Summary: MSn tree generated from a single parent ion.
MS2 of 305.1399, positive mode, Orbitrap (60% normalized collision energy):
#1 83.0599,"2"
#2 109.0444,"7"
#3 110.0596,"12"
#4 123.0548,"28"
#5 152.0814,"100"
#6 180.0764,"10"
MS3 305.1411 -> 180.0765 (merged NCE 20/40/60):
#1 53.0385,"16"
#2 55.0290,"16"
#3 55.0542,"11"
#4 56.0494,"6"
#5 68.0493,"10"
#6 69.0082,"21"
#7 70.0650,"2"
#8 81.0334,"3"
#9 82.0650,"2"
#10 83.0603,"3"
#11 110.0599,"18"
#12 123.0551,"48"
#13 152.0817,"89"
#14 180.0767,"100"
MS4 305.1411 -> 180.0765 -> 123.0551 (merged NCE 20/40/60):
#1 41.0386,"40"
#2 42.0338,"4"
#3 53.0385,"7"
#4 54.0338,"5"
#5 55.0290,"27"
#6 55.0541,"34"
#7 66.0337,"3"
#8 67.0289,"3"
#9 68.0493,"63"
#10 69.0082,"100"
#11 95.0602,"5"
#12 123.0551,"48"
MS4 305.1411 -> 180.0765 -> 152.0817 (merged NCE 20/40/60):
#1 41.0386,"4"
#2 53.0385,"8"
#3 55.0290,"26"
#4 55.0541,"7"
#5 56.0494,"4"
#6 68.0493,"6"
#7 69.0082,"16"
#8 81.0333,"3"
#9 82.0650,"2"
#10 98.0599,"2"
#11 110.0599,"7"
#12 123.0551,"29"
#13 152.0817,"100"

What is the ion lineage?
C15H18FN4O2+ -(C7H8FN)-> C8H10N3O2+ -(C2H3NO)-> C6H7N2O+
C15H18FN4O2+ -(C7H8FN)-> C8H10N3O2+ -(CO)-> C7H10N3O+
Q: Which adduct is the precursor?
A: [M+H]+
Q: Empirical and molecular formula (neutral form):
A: C15H17FN4O2
Q: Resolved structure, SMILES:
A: Cc1nc(N)n(CC(=O)NCc2ccc(F)cc2)c(=O)c1C
